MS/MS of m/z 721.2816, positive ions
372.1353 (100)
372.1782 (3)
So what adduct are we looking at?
[2M+Na]+
Neutral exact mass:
349.1460
Deduce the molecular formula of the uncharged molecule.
C17H23N3O3S
How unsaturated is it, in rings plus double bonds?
8
Instrument:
Bruker timsTOF Pro 2
Collision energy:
stepped 20/40/60 eV
Collision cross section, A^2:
278.6
